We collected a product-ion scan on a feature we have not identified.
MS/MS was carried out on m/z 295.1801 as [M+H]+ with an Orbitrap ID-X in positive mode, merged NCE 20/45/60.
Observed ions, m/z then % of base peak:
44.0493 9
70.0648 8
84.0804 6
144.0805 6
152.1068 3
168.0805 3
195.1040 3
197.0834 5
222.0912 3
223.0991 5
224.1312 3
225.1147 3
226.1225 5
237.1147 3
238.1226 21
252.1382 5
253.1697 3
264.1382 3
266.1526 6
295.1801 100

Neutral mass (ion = [M+H]+): 295.1801 - 1.0073 = 294.1728 Da.
5 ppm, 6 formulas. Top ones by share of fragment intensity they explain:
C9H20F2N8O 0.0 ppm, 87%
C19H22N2O -1.3 ppm, 91%
C11H24ClFN6 -2.3 ppm, 70%
C12H19FN8 +3.9 ppm, 40%
Selected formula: C19H22N2O (error -1.3 ppm, RDBE 10).
Here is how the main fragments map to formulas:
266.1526 C18H20NO+, loss of CH3N
252.1382 C17H18NO+, loss of C2H5N
238.1226 C16H16NO+, loss of C3H7N
226.1225 C15H16NO+, loss of C4H7N
223.0991 C15H13NO+, loss of C4H10N
144.0805 C10H10N+, loss of C9H13NO
84.0804 C5H10N+, loss of C14H13NO; tetrahydropyridinium (piperidine type)
70.0648 C4H8N+, loss of C15H15NO
44.0493 C2H6N+, loss of C17H17NO
The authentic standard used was eburnamonine, C19H22N2O, SMILES CCC12CCCN3CCc4c(n(c5ccccc45)C(=O)C1)C32.
The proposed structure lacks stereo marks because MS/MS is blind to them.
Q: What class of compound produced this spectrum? Alkaloids and derivatives > Eburnan-type alkaloids
Has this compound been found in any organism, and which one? Kopsia griffithii, Kopsia pauciflora, Kopsia larutensis, Kopsia dasyrachis and 9 more
